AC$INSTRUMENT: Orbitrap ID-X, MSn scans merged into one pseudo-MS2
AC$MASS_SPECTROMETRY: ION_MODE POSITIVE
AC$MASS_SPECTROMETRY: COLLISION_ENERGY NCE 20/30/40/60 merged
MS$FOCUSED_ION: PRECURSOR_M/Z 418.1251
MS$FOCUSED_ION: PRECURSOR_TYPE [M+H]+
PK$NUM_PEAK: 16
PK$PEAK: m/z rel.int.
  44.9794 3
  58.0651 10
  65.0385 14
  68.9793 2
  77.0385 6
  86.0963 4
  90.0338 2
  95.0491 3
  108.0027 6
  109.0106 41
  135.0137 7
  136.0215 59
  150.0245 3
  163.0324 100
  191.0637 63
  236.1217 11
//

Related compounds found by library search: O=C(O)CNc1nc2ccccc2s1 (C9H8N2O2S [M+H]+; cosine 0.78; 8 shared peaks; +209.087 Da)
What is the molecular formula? C20H23N3O3S2
In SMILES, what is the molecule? CN(C)CCCN(C(=O)CS(=O)(=O)c1ccccc1)c1nc2ccccc2s1
